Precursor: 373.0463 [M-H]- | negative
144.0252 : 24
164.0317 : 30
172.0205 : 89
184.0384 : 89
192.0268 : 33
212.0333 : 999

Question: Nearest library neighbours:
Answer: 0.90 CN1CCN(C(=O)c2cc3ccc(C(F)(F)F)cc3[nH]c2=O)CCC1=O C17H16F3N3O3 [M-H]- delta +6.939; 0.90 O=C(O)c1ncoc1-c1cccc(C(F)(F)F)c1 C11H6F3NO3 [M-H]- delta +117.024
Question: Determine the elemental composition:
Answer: C15H13F3N2O4S
Question: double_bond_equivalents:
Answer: 9
Question: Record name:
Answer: 4-[2-oxo-7-(trifluoromethyl)-1,2-dihydroquinoline-3-carbonyl]-1lambda6-thiomorpholine-1,1-dione
Question: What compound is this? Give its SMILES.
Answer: O=C(c1cc2ccc(C(F)(F)F)cc2[nH]c1=O)N1CCS(=O)(=O)CC1
Question: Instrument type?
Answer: Bruker timsTOF Pro 2
Question: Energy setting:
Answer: 60 eV
Question: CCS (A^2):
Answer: 178.2
